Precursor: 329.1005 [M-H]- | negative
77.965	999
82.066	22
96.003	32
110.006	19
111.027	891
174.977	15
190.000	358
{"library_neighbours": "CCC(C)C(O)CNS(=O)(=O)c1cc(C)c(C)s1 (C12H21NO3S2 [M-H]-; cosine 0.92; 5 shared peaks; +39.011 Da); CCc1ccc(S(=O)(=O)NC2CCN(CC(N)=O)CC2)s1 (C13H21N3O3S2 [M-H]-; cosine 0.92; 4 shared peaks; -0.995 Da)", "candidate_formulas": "C12H23ClO8 (-1.1 ppm), C14H22N2O3S2 (+1.8 ppm), C11H18ClF3N4O2 (+2.2 ppm), C12H19N4O5P (-4.6 ppm), C10H22N2O8S (-5.8 ppm); 70 CHNOPSFCl formulas within 10 ppm", "formula": "C14H22N2O3S2", "fragments": "190.000 C6H8NO2S2-, 111.027 C6H7S-, 96.003 C5H4S-, 77.965 NO2S-", "smiles": "CCc1ccc(S(=O)(=O)NC(C)C(=O)NC2CCCC2)s1", "instrument": "Bruker timsTOF Pro 2", "collision_energy": "60 eV", "ccs": "178.9"}
